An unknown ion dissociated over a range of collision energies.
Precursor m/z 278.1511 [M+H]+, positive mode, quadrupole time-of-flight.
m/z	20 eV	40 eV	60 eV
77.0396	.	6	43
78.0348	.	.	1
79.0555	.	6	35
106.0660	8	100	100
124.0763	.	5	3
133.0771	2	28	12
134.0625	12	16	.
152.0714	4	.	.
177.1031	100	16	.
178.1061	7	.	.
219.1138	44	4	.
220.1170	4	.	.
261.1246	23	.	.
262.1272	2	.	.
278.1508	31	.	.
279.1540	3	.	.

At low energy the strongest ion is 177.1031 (C10H13N2O+), but at high energy 106.0660 (C7H8N+) outgrows it.
Question: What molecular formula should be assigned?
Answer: C14H19N3O3
Question: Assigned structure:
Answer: Cc1cnc(C(=O)N2CCOCC2CC(N)=O)c(C)c1
